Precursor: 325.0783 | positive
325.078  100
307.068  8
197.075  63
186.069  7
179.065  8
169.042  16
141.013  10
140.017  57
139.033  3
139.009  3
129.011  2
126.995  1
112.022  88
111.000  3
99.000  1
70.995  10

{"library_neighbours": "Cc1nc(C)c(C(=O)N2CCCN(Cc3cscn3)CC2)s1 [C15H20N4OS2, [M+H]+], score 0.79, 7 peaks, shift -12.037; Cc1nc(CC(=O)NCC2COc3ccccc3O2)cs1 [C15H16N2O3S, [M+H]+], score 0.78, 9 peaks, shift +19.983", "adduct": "[M+H]+", "neutral_mass": "324.0699", "formula": "C15H17ClN2O2S", "fragments": "197.075 C9H13N2OS+; 140.017 C6H6NOS+; 112.022 C5H6NS+", "smiles": "c1cc(OC(C)CNC(=O)Cc2csc(C)n2)ccc1Cl", "name": "N-[2-(4-chlorophenoxy)propyl]-2-(2-methyl-1,3-thiazol-4-yl)acetamide", "instrument": "Bruker timsTOF Pro 2", "collision_energy": "20/40/60 eV combined", "ccs": "169.7"}
